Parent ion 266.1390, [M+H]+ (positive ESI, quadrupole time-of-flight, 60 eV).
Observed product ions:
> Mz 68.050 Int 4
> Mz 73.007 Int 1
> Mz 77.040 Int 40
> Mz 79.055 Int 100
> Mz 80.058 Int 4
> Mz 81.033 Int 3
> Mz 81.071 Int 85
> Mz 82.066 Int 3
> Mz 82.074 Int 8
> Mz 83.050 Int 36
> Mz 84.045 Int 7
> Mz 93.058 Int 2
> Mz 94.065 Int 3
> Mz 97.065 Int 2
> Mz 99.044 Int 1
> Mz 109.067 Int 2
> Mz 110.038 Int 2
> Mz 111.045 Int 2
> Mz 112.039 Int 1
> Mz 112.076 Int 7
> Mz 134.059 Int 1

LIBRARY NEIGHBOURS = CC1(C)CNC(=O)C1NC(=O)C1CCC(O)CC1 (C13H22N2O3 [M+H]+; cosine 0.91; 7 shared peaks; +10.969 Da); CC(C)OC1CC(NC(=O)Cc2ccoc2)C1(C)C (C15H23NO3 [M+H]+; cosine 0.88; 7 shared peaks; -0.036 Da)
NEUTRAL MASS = 265.1314
FORMULA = C14H19NO4
RDBE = 6
SMILES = O=C(C1CC2CC2C1)N1CC2CCOC2(C(=O)O)C1
